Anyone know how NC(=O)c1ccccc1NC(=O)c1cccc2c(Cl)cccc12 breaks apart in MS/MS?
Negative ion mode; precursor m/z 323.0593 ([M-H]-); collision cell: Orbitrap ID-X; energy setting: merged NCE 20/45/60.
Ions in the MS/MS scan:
strong (>30%): 323.059 305.048
medium (5-30%): 41.998 161.035 161.016
weak (<5%): 92.050 143.025 117.045
